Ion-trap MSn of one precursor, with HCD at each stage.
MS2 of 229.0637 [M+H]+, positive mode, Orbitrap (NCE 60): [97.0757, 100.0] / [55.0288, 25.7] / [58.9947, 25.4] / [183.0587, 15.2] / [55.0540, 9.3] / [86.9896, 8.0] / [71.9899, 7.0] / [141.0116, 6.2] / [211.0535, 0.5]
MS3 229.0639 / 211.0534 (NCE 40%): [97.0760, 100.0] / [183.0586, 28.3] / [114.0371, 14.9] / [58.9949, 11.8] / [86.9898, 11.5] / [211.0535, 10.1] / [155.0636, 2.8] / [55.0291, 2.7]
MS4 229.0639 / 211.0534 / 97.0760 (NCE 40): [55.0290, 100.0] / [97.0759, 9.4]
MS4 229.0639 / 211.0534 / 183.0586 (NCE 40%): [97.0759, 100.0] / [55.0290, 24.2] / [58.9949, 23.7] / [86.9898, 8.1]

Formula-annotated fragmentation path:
C9H13N2O3S+, minus H2O gives C9H11N2O2S+, minus C4H2O2S gives C5H9N2+
C9H13N2O3S+, minus H2O gives C9H11N2O2S+, minus CO gives C8H11N2OS+
Determine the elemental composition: C9H12N2O3S. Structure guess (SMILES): S1C(N2CCCC2)=NC(=O)C1CC(=O)O.
